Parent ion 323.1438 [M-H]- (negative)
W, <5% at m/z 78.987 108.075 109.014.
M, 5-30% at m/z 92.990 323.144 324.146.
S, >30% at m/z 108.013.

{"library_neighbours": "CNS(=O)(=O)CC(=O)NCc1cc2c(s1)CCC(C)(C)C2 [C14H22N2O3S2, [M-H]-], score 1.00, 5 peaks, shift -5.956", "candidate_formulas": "C16H24N2O3S (+1.0 ppm), C11H19F3N6O2 (-3.3 ppm), C14H29O4PS (-4.1 ppm), C13H22F2N2O5 (+4.3 ppm); 39 CHNOPSFCl formulas within 10 ppm", "formula": "C16H24N2O3S", "precursor_ion": "C16H23N2O3S-", "fragments": "108.013 C2H6NO2S-; 92.990 CH3NO2S-; 78.987 CH3O2S-", "rdbe": "6", "smiles": "CNS(=O)(=O)CC(=O)NCC1(c2ccc(C)c(C)c2)CCC1", "name": "N-{[1-(3,4-dimethylphenyl)cyclobutyl]methyl}-2-(methylsulfamoyl)acetamide", "instrument": "Bruker timsTOF Pro 2", "collision_energy": "20 eV", "ccs": "176.3"}
